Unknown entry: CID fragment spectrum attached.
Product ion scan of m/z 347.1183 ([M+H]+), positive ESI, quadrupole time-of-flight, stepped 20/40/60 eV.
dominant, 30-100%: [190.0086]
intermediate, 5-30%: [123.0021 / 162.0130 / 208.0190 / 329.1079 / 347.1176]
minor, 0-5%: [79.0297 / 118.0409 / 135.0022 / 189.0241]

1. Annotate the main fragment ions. 329.1079 C16H17N4O2S+; 190.0086 C8H4N3OS+; 162.0130 C7H4N3S+; 123.0021 C5H3N2S+
2. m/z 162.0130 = C7H4N3S+
3. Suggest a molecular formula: C16H18N4O3S
4. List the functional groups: carboxylic acid, amide, piperidine, thiazole, pyrimidine
5. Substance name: 3-{1-[2-(pyrimidin-2-yl)-1,3-thiazole-4-carbonyl]piperidin-2-yl}propanoic acid
6. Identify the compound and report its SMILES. O=C(O)CCC1CCCCN1C(=O)c1csc(-c2ncccn2)n1
